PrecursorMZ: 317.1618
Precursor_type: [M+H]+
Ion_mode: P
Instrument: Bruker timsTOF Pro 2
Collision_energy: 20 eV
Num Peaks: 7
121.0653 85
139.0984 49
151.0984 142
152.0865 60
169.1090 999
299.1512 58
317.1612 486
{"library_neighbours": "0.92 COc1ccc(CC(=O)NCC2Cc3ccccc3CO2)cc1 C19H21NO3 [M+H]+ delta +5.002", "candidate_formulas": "C16H20N4O3 (+3.1 ppm), C12H25FO8 (+3.7 ppm), C11H18F2N8O (-8.4 ppm), C16H23ClF2N2 (+8.7 ppm); 35 CHNOPSFCl formulas within 10 ppm", "formula": "C16H20N4O3", "fragments": "169.1090 C7H13N4O+; 151.0984 C7H11N4+; 121.0653 C8H9O+", "smiles": "c1ccc(CC(=O)NC2CCOC2c2nc(C)n[nH]2)c(OC)c1"}
